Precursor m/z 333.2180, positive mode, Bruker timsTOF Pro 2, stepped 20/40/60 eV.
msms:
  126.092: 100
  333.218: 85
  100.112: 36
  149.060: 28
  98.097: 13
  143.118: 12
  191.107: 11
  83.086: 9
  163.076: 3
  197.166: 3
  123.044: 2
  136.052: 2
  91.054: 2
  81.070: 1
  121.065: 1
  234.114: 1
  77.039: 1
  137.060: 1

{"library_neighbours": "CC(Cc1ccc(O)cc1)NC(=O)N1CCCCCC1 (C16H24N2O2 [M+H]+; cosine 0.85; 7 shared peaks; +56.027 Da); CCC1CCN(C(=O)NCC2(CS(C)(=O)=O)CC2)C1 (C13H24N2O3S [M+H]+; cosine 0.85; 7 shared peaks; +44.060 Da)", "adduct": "[M+H]+", "formula": "C19H28N2O3", "rdbe": "7", "smiles": "CC1CCCCN1C(=O)NCC(C)(C)c1ccc2c(c1)OCCO2"}
